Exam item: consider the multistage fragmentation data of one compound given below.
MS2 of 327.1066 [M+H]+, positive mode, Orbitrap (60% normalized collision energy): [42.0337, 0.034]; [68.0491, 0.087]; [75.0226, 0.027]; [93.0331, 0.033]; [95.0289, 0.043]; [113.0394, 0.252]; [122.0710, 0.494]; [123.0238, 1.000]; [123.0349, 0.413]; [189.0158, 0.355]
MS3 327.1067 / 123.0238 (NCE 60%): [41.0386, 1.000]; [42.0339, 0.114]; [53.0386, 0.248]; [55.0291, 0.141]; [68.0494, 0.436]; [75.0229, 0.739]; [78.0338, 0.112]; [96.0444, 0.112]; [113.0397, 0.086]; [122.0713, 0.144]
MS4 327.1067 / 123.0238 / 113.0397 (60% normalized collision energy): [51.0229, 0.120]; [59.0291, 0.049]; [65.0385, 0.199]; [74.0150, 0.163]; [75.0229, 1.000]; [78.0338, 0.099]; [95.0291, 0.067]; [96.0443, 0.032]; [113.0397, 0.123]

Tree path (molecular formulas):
C14H14F3N4O2+, minus C7H10F2N4O gives C7H4FO+
So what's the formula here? C14H13F3N4O2. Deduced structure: N(C(=O)c1ccccc1OC(F)(F)F)C1CCCn2ncnc21.
